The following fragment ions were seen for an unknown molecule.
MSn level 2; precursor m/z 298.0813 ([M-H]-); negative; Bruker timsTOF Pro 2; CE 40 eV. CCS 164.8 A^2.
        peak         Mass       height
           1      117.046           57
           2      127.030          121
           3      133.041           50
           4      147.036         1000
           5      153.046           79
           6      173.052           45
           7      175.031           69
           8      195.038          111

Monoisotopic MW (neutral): 299.0882. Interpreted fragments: 195.038 C9H5F2N2O-, 175.031 C9H4FN2O-, 153.046 C10H5N2-, 147.036 C8H4FN2-, 127.030 C8H3N2-. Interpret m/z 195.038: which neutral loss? C4H6FNO. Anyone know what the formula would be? C13H12F3N3O2. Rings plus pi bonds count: 8. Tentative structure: Cc1cc(C(=O)Nc2ccccc2NCC(F)(F)F)on1. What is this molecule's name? 3-methyl-N-{2-[(2,2,2-trifluoroethyl)amino]phenyl}-1,2-oxazole-5-carboxamide.
